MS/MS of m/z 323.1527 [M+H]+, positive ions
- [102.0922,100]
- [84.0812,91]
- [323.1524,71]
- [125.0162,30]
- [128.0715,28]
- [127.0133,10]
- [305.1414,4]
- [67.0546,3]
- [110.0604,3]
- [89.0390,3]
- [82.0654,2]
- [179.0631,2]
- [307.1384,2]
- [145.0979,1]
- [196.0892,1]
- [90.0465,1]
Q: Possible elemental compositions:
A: C13H24FN2O4P (-1.1 ppm), C10H22F4N4OS (+1.2 ppm), C17H23ClN2O2 (+1.9 ppm), C15H19F5N2 (-4.4 ppm), C15H22ClF3N2 (+9.5 ppm); 38 CHNOPSFCl formulas within 10 ppm
Q: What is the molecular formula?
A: C17H23ClN2O2
Q: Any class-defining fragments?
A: 125.0162 = chlorobenzyl, 84.0812 = tetrahydropyridinium (piperidine type)
Q: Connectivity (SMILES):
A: O=C(NC1CCC(c2cccc(Cl)c2)C1)N1CCC(O)CC1
Q: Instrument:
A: Bruker timsTOF Pro 2
Q: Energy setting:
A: 20/40/60 eV combined
Q: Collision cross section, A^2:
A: 172.7
